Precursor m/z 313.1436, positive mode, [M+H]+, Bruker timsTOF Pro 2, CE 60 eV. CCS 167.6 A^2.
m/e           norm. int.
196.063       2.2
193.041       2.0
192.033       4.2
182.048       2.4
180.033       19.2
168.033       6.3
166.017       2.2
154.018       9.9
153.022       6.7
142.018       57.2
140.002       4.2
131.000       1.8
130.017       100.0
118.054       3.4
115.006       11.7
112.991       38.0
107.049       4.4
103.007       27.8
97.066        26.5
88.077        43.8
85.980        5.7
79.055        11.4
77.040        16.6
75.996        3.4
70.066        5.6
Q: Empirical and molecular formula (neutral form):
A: C14H21ClN4O2
Q: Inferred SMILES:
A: Clc1cnc(NCC2(N3CCOCC3)CCOCC2)nc1
